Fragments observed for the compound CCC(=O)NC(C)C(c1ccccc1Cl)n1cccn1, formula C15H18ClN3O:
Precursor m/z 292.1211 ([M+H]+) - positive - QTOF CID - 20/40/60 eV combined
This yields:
[168.0581 100] (C9H11ClN+)|[224.0844 21] (C12H15ClNO+)|[132.0813 13] (C9H10N+)|[116.0626 13] (C9H8+)|[115.0548 11] (C9H7+)|[117.0584 9]|[151.0317 4] (C9H8Cl+)|[292.1219 2] (C15H19ClN3O+)
